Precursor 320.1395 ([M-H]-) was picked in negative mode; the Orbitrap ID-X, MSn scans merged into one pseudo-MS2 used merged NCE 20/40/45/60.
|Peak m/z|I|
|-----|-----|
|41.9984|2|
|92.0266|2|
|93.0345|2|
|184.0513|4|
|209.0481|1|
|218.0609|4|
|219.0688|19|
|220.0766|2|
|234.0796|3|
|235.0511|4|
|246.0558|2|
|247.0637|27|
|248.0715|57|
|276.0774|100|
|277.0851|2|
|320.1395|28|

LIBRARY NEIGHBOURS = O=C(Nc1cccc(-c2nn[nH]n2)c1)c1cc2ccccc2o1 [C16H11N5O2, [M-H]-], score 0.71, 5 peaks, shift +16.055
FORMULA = C19H19N3O2
FRAGMENTS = 276.0774 C16H10N3O2-; 219.0688 C15H9NO-; 184.0513 C10H6N3O-
DIAGNOSTIC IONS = 41.9984 = cyanate
GROUPS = amide, benzene ring, pyrazole
SMILES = CC(C)Oc1ccc(C(=O)Nc2cccc(-c3ccn[nH]3)c2)cc1
